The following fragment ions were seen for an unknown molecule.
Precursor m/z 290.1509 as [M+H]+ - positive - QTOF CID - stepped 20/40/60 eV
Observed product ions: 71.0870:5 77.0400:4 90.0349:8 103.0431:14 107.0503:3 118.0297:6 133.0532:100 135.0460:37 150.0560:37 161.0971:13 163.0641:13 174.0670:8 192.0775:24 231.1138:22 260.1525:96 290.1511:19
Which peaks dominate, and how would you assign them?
192.0775 C9H10N3O2+, 174.0670 C9H8N3O+, 107.0503 C7H7O+, 77.0400 C6H5+, 71.0870 C5H11+
Product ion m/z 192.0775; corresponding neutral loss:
C6H10O
Indicative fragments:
77.0400 = phenyl
Which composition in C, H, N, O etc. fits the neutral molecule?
C15H19N3O3
Number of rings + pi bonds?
8
Substructures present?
amide, methoxy, benzene ring
Give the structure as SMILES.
o1nc(NC(=O)C(CC)CC)c(-c2ccc(OC)cc2)n1
Exam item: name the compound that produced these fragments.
2-ethyl-N-[4-(4-methoxyphenyl)-1,2,5-oxadiazol-3-yl]butanamide
